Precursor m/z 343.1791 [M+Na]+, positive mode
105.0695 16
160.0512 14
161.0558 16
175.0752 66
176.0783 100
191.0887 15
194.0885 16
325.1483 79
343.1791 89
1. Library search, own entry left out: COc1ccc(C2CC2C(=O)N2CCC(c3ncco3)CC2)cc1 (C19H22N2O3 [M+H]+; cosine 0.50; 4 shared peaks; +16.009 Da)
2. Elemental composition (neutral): C18H25FN2O2
3. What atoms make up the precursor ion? C18H25FN2NaO2+
4. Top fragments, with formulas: 105.0695 C8H9+
5. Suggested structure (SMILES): CC(C)C(=O)NCC(Cc1cccc(F)c1)N1CCCCC1=O
6. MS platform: Orbitrap ID-X
7. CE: 45% (normalized)
